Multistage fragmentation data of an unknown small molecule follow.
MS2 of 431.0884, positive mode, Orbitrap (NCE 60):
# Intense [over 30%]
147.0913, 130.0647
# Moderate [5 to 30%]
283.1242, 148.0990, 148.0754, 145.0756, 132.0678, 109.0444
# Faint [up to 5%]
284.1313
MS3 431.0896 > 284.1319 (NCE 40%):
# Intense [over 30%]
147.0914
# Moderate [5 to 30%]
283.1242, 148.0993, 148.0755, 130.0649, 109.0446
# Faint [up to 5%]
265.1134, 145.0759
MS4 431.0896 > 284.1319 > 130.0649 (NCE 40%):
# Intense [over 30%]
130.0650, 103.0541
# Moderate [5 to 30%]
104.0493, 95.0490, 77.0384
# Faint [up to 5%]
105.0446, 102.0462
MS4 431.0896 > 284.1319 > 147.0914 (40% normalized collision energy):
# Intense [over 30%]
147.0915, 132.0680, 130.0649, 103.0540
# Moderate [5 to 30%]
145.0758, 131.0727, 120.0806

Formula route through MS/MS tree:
C21H20FN2O3S2+ -(C4H3O2S2)-> C17H17FN2O+ -(C8H9FNO)-> C9H8N+
C21H20FN2O3S2+ -(C4H3O2S2)-> C17H17FN2O+ -(C8H6FO)-> C9H11N2+
State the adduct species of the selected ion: [M+H]+. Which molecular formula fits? C21H19FN2O3S2. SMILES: O=C(Cc1ccc(F)cc1)Nc1ccc2c(c1)N(S(=O)(=O)c1cccs1)CCC2.
